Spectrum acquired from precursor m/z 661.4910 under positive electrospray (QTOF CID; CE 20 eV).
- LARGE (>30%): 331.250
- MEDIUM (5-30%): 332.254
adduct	[2M+H]+
neutral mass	330.2420
formula	C19H30N4O
fragments	331.250 C19H31N4O+
